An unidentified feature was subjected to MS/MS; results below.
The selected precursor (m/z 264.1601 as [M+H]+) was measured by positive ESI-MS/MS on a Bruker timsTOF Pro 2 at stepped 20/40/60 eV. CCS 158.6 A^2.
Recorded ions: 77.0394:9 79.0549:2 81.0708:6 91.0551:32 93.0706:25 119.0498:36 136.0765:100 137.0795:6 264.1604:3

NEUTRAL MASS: 263.1521
PRECURSOR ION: C15H22NO3+
FRAGMENTS: 136.0765 C8H10NO+, 119.0498 C8H7O+, 91.0551 C7H7+
DIAGNOSTIC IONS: 77.0394 = phenyl
FORMULA: C15H21NO3
RDBE: 6
GROUPS: amide; alcohol; benzene ring
SMILES: O=C(NC1(CCO)CCOCC1)c1ccc(C)cc1
